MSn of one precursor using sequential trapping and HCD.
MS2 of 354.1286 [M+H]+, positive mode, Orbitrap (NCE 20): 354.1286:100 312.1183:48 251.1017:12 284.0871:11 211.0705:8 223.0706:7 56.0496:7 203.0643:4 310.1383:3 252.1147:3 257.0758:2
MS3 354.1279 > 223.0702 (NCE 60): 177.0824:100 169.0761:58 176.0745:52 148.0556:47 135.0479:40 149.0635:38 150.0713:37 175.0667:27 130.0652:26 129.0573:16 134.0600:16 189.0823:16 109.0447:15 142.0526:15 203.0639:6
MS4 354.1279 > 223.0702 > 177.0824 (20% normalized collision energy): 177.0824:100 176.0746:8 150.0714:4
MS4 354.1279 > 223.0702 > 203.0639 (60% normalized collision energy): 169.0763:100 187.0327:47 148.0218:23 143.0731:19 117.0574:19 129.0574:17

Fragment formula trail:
C16H21FN3O3S+ -(C5H9NO3)-> C11H12FN2S+ -(CH2S)-> C10H10FN2+
C16H21FN3O3S+ -(C5H9NO3)-> C11H12FN2S+ -(FH)-> C11H11N2S+
formula	C16H20FN3O3S
class	Organoheterocyclic compounds > Thiazinanes > Thiomorpholines
name	Sutezolid
smiles	CC(=O)NCC1CN(c2ccc(N3CCSCC3)c(F)c2)C(=O)O1
